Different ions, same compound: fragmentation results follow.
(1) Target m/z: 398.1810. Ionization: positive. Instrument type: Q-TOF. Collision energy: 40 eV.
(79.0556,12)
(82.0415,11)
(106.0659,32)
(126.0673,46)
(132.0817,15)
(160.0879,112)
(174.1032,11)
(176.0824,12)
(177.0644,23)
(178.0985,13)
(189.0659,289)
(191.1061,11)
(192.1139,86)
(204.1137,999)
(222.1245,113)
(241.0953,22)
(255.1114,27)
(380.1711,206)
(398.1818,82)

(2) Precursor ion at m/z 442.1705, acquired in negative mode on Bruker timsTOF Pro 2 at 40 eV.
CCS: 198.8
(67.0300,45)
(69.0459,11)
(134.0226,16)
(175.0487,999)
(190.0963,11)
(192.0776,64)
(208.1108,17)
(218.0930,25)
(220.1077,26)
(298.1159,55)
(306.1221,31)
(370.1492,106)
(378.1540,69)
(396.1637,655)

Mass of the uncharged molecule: 397.1737 from 398.1810 as [M+H]+, 397.1723 from 442.1705 as [M+HCOO]-.
Question: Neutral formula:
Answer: C18H22F3N5O2
Question: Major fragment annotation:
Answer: from the [M+HCOO]- precursor, 396.1637 C18H21F3N5O2-; 378.1540 C18H19F3N5O-; 370.1492 C16H19F3N5O2-; 192.0776 C9H10N3O2-; 175.0487 C7H6F3N2-
Question: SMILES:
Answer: c1(C2CC(O)C(CNc3cc(C(F)(F)F)cc(C)n3)C2)nnc2n1CCOC2
